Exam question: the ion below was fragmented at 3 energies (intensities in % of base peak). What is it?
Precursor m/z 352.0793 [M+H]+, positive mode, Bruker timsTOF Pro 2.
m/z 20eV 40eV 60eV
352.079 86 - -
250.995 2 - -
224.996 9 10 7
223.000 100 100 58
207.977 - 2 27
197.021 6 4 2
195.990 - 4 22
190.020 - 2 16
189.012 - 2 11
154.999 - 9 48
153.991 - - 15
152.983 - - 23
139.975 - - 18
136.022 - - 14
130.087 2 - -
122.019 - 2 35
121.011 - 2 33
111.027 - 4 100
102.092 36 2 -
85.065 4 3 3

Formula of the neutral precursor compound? C15H17N3O3S2. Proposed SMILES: Cc1ccc(-c2csc(NC(=O)C(=O)NCC3CCCO3)n2)s1.
